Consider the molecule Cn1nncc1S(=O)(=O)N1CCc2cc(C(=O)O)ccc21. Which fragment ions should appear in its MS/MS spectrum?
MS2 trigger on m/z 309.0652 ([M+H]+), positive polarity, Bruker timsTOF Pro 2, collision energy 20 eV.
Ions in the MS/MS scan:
309.0657 999
148.0180 479
162.0555 131
84.0559 130
118.0658 125
146.0606 73
164.0713 68
144.0448 59
291.0551 41
171.0923 40
